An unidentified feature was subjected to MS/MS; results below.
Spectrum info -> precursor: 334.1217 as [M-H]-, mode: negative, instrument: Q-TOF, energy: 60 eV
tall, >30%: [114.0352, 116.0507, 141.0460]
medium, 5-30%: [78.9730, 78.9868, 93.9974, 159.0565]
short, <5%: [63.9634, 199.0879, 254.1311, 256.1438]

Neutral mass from [M-H]-: 334.1217 + 1.0073 = 335.1290 Da.
61 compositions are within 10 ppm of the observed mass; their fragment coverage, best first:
C16H21N3O3S -4.1 ppm, 100%
C10H19FN7O3P +5.6 ppm, 98%
C17H22NO4P +1.0 ppm, 95%
Peak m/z 63.9634 is consistent with O2S-, a subformula of C16H21N3O3S but not of C10H19FN7O3P.
Highest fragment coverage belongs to C16H21N3O3S, which deviates by -4.1 ppm and has RDBE 8.
Peak-by-peak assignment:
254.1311 C15H16N3O-, loss of CH4O2S
159.0565 C9H7N2O-, loss of C7H13NO2S
141.0460 C9H5N2-, loss of C7H15NO3S
116.0507 C8H6N-, loss of C8H14N2O3S
114.0352 C8H4N-, loss of C8H16N2O3S
93.9974 CH4NO2S-, loss of C15H16N2O
78.9868 CH3O2S-, loss of C15H17N3O
78.9730 HNO2S-, loss of C16H19N2O
63.9634 O2S-, loss of C16H20N3O
Final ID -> CS(=O)(=O)N1CCC(CNC(=O)c2cccc3cc[nH]c23)CC1 | C16H21N3O3S
